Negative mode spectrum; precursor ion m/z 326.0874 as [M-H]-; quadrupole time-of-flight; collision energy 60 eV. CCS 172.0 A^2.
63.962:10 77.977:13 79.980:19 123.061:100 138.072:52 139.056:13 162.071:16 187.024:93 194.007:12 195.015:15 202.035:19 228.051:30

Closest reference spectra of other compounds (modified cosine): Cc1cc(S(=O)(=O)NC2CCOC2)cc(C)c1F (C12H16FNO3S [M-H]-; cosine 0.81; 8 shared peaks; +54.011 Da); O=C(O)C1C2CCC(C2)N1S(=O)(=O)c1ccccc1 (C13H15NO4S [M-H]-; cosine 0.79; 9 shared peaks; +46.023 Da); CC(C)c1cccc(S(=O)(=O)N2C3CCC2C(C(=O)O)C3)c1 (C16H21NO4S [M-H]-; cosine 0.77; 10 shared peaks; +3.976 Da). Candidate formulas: C9H22N5O2PS2 (-1.8 ppm), C15H18FNO4S (+1.9 ppm), C17H20Cl2FN (-3.1 ppm); 62 CHNOPSFCl formulas within 10 ppm. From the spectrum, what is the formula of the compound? C15H18FNO4S. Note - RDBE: 7. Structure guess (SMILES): Cc1cc(S(=O)(=O)N2C3CCC2C(C(=O)O)C3)cc(C)c1F. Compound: 7-(4-fluoro-3,5-dimethylbenzenesulfonyl)-7-azabicyclo[2.2.1]heptane-2-carboxylic acid.
